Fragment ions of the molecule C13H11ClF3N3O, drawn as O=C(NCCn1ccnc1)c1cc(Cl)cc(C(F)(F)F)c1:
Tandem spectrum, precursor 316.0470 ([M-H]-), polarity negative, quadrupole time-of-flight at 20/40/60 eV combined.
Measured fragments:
316.0470 ... 100% = C13H10ClF3N3O-
178.9884 ... 20% = C7H3ClF3-
67.0305 ... 15% = C3H3N2-
136.0518 ... 6% = C6H6N3O-
122.0585 ... 2%
Collision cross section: 177.2
